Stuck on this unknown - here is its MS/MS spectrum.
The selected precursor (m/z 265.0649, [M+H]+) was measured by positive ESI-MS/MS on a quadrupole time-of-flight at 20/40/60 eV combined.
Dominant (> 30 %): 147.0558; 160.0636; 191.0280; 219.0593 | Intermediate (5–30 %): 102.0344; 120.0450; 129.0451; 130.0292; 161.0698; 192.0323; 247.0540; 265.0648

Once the [M+H]+ adduct is accounted for, M = 265.0649 - 1.0073 = 264.0576 Da.
41 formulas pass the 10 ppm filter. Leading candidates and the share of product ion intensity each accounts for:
C7H15F2O6P +0.7 ppm, 49%
C10H6F2N6O +1.9 ppm, 51%
C6H11F3N2O6 +2.7 ppm, 55%
C12H12N2O3S +2.9 ppm, 94%
C7H13ClN6OS +6.1 ppm, 49%
Chosen: C12H12N2O3S. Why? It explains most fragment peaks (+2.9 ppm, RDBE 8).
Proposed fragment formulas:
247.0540 C12H11N2O2S+, loss of water (H2O)
219.0593 C11H11N2OS+, loss of formic acid (or H2O + CO) (CH2O2)
191.0280 C9H7N2OS+, loss of C3H6O2
160.0636 C9H8N2O+, loss of C3H5O2S
147.0558 C8H7N2O+, loss of C4H6O2S
130.0292 C8H4NO+, loss of C4H9NO2S
129.0451 C8H5N2+, loss of C4H8O3S
So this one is 2-{[(4-oxo-3,4-dihydroquinazolin-2-yl)methyl]sulfanyl}propanoic acid, C12H12N2O3S, with SMILES CC(SCc1nc2ccccc2c(=O)[nH]1)C(=O)O.
